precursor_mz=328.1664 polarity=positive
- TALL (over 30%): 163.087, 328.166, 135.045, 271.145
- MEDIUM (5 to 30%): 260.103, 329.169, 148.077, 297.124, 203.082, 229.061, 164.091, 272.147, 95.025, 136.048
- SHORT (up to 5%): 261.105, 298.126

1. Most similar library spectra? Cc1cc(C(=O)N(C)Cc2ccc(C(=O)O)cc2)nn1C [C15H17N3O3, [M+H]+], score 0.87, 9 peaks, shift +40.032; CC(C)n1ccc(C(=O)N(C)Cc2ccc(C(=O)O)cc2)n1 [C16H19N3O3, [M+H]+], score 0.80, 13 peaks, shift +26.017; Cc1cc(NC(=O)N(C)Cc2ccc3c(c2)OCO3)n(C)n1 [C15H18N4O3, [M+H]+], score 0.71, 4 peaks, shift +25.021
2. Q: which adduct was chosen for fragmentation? [M+H]+
3. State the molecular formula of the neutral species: C18H21N3O3
4. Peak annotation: 260.103 C13H14N3O3+, 163.087 C9H11N2O+, 135.045 C8H7O2+
5. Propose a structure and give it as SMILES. CN(Cc1ccc(C(=O)O)cc1)C(=O)c1ccn(C2CCCC2)n1
6. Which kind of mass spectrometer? Bruker timsTOF Pro 2
7. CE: 20 eV
8. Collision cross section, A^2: 184.4
